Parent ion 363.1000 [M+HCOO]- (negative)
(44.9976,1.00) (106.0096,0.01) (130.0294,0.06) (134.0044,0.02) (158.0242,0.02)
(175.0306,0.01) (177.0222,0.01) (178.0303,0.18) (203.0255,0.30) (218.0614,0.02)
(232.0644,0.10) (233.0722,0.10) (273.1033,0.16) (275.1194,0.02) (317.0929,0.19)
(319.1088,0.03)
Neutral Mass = 318.1016
Formula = C16H15FN2O4
Precursor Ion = C17H16FN2O6-
Fragments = 317.0929 C16H14FN2O4-, 273.1033 C15H14FN2O2-, 233.0722 C15H9N2O-, 44.9976 CHO2-
Rdbe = 10
Groups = carboxylic acid; primary amine; benzene ring; pyridine; aryl fluoride
Smiles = CC1COc2c(C3(N)CC3)c(F)cc3c(=O)c(C(=O)O)cn1c23
Name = Pazufloxacin
Instrument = Orbitrap ID-X, MSn scans merged into one pseudo-MS2
Collision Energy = merged NCE 15/20/40/60
